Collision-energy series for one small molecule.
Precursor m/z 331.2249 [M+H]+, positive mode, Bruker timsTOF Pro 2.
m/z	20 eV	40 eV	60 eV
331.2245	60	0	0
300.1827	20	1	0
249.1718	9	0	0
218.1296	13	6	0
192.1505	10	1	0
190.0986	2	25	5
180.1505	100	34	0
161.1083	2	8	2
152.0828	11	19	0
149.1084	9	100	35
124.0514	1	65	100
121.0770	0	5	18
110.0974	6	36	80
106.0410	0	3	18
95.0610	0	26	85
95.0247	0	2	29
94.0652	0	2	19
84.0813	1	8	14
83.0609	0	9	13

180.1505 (C10H18N3+) rules the low-energy spectrum, and 124.0514 (C5H6N3O+) rules the high-energy one.
Q: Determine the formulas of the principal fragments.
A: 300.1827 C16H22N5O+, 218.1296 C12H16N3O+, 192.1505 C11H18N3+, 190.0986 C10H12N3O+, 180.1505 C10H18N3+, 152.0828 C7H10N3O+, 149.1084 C9H13N2+, 124.0514 C5H6N3O+
Q: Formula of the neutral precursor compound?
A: C17H26N6O
Q: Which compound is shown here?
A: 6-ethoxy-N-{[(2R,3S)-1-methyl-2-(1-methyl-1H-pyrazol-5-yl)piperidin-3-yl]methyl}pyrazin-2-amine
Q: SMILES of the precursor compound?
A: CCOc1cncc(NCC2CCCN(C)C2c2ccnn2C)n1
